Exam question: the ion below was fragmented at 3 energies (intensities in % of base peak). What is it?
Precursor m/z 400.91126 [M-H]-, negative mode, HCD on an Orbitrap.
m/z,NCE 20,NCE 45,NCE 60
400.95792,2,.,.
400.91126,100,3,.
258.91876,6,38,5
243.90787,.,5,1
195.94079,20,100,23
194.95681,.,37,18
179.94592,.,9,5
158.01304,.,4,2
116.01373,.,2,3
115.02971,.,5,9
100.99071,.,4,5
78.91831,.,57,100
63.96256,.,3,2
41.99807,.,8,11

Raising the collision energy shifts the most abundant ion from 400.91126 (C12H7BrClN4O3S-) to 78.91831 (Br-).
- Base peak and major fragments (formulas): 258.91876 C7H4BrN2O2S-, 78.91831 Br-, 41.99807 CNO-
- Formula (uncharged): C12H8BrClN4O3S
- In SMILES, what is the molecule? N#Cc1cc(Br)cc(S(=O)(=O)NC(=O)Cn2cc(Cl)cn2)c1
